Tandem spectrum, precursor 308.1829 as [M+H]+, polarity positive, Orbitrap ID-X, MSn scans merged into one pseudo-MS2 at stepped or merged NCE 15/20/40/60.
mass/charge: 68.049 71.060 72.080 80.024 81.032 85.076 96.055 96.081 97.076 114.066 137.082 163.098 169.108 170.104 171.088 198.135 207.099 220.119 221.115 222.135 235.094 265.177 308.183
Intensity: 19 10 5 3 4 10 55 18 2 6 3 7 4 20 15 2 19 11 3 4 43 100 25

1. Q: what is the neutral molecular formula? C13H21N7O2
2. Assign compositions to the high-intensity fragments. 265.177 C12H21N6O+, 235.094 C9H11N6O2+, 96.055 C4H6N3+
3. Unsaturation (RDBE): 7
4. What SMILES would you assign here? c1(OC)nc(N(C)C)nc(N(C#N)CC(=O)N(CC)CC)n1
